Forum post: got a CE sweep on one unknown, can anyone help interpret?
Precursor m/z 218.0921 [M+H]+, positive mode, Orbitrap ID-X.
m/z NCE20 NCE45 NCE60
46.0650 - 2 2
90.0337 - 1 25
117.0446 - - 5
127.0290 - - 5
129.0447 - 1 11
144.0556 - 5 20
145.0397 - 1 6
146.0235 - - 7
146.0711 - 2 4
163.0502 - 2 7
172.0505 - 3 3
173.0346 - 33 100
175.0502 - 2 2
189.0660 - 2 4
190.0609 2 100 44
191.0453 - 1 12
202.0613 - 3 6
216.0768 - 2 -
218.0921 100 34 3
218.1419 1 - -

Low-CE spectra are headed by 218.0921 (C11H12N3O2+); high-CE spectra are headed by 173.0346 (C9H5N2O2+).
fragments	190.0609 C9H8N3O2+, 173.0346 C9H5N2O2+, 144.0556 C8H6N3+, 129.0447 C8H5N2+
formula	C11H11N3O2
name	4-(ethylamino)quinazoline-7-carboxylic acid
smiles	CCNc1ncnc2cc(C(=O)O)ccc12
